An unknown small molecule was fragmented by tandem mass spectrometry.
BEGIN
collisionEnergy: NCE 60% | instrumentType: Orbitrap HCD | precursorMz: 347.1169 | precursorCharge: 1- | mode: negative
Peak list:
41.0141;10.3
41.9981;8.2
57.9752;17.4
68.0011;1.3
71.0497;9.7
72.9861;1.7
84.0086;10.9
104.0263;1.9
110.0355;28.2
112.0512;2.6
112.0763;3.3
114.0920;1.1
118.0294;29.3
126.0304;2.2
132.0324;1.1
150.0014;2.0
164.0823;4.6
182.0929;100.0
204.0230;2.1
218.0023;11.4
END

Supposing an [M-H]- ion, M works out to 347.1169 + 1.0073 = 348.1242 Da.
Of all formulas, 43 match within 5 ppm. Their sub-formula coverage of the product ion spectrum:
C13H18F2N4O5 -1.0 ppm, 92%
C10H21N8O2PS -1.2 ppm, 95%
C11H21ClN8OS -1.7 ppm, 94%
C16H20N4O3S -4.1 ppm, 100%
C11H18ClFN8O2 +4.7 ppm, 87%
Record: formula C16H20N4O3S; mass accuracy -4.1 ppm; RDBE 9; chosen by fragment support.
Consistent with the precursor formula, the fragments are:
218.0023 C9H4N3O2S-, loss of C7H15NO
84.0086 C3H2NO2-, loss of C13H17N3OS
71.0497 C4H7O-, loss of C12H12N4O2S
41.9981 CNO-, loss of C15H19N3O2S; cyanate
41.0141 CHN2-, loss of C15H18N2O3S
Structure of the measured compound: 4-hydroxy-N-[5-(4-methoxyphenyl)-1,3,4-thiadiazol-2-yl]-3,3-dimethylpyrrolidine-1-carboxamide, C16H20N4O3S, COc1ccc(-c2nnc(NC(=O)N3CC(O)C(C)(C)C3)s2)cc1.
